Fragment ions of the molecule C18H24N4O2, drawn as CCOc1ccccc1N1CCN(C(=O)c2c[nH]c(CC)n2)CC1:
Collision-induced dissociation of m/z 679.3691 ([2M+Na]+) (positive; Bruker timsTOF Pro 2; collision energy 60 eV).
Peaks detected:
* (162.064,12)
* (174.066,15)
* (175.077,2)
* (188.079,3)
* (351.179,100)
